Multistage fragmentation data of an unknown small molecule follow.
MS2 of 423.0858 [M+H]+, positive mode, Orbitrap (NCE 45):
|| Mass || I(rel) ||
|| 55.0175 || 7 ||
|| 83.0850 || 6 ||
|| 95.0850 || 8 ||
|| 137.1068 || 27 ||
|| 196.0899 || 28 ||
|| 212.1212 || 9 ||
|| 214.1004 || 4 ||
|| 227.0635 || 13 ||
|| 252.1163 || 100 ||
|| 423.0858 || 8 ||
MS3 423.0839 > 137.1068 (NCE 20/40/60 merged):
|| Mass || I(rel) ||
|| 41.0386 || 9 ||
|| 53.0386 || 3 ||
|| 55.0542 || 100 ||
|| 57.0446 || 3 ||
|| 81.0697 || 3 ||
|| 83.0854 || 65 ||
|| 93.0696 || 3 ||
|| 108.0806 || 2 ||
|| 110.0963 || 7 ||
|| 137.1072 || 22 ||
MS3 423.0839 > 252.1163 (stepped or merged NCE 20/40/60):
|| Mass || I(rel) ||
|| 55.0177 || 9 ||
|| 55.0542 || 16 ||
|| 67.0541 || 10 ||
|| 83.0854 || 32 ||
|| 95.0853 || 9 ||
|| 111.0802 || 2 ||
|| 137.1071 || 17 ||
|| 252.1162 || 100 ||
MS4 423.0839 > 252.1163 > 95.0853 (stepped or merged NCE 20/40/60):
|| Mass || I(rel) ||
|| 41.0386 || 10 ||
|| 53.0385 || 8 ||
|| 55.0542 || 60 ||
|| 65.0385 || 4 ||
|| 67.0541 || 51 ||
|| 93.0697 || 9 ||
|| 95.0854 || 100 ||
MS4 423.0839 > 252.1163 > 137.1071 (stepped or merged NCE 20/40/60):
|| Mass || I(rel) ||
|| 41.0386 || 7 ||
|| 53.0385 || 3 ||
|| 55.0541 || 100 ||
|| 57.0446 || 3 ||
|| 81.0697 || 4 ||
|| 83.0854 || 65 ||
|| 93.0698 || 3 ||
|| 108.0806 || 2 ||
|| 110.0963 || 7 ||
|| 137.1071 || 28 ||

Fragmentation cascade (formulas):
C18H24BrN4OS+ -(C6H6BrN)-> C12H18N3OS+
FORMULA	C18H23BrN4OS
NAME	N-(4-bromophenyl)-2-[(5-cyclohexyl-4-ethyl-4H-1,2,4-triazol-3-yl)sulfanyl]acetamide
SMILES	CCn1c(SCC(=O)Nc2ccc(Br)cc2)nnc1C1CCCCC1
